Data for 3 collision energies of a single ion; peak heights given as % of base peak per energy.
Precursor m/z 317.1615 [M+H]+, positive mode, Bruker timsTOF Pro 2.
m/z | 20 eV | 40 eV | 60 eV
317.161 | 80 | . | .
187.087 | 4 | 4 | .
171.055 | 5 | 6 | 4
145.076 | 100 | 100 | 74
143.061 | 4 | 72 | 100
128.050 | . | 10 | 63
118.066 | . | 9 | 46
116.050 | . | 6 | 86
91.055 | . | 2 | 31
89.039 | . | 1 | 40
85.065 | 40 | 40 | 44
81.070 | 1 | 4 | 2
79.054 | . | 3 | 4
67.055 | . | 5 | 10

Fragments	143.061 C9H7N2+, 128.050 C9H6N+, 118.066 C8H8N+, 116.050 C8H6N+, 91.055 C7H7+, 89.039 C7H5+, 85.065 C5H9O+
Formula	C16H20N4O3
Smiles	O=C(CC1CCCCO1)Nc1ccc(-n2cc(CO)nn2)cc1
